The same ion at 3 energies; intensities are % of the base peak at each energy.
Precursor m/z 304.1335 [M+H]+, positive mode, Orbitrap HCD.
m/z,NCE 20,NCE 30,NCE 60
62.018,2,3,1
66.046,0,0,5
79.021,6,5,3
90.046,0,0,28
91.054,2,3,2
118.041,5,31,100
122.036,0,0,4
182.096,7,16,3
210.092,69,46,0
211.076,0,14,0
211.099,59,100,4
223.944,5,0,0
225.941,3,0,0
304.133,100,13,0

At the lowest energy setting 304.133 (C20H18NO2+) is the base peak; at the highest, 118.041 (C8H6O+) is.
So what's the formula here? C20H17NO2
Any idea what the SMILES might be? O=C(Nc1ccccc1)c1ccc(COc2ccccc2)cc1
Compound: 4-(phenoxymethyl)-N-phenylbenzamide
